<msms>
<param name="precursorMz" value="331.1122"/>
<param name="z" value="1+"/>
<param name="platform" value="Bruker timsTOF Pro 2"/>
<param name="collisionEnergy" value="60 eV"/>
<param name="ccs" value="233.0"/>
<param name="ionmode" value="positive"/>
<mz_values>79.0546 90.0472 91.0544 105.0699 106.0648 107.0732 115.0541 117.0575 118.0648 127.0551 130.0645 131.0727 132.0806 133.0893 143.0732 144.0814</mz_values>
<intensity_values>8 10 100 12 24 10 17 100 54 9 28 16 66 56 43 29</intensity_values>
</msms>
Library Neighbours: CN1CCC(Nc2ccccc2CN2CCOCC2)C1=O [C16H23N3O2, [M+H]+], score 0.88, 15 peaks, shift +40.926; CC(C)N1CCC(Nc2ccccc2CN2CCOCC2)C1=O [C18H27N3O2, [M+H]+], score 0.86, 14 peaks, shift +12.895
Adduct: [M+H]+
Neutral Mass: 330.1038
Formula: C17H18N2O3S
Diagnostic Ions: 91.0544 = benzyl/tropylium
Rdbe: 10
Name: 3-({3-[(benzenesulfonyl)methyl]phenyl}amino)pyrrolidin-2-one
Smiles: O=C1NCCC1Nc1cccc(CS(=O)(=O)c2ccccc2)c1
